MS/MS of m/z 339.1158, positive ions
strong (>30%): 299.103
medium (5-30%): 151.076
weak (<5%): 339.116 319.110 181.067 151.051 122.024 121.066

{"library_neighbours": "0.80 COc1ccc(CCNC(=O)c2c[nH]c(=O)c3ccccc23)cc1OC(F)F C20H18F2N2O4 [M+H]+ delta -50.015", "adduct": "[M+H]+", "neutral_mass": "338.1078", "candidate_formulas": "C18H20ClFO3 (+0.1 ppm), C16H16F2N2O4 (+2.1 ppm), C18H23ClO2S (-6.5 ppm); 82 CHNOPSFCl formulas within 10 ppm", "formula": "C16H16F2N2O4", "smiles": "COc1cc(CCNC(=O)c2ccc(=O)[nH]c2)ccc1OC(F)F", "instrument": "Bruker timsTOF Pro 2", "collision_energy": "20 eV", "ccs": "170.1"}
